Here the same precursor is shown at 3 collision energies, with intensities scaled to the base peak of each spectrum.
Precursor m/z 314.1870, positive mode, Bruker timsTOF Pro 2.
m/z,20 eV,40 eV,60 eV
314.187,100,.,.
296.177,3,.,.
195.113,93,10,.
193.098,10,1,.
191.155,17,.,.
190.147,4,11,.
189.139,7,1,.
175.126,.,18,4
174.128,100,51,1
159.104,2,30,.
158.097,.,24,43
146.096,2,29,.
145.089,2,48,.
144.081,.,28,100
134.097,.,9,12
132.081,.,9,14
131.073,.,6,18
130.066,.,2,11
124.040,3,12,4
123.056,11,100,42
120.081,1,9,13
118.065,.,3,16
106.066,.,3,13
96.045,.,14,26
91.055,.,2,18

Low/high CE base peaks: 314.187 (C18H24N3O2+) / 144.081 (C10H10N+).
Adduct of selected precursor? [M+H]+
Which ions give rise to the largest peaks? 195.113 C10H15N2O2+; 193.098 C10H13N2O2+; 191.155 C12H19N2+; 190.147 C12H18N2+; 174.128 C12H16N+; 159.104 C11H13N+; 158.097 C11H12N+; 146.096 C10H12N+
Best-fit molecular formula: C18H23N3O2
Tentative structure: CCC1CN(C)c2ccccc2CN1C(=O)Cc1cc(C)on1
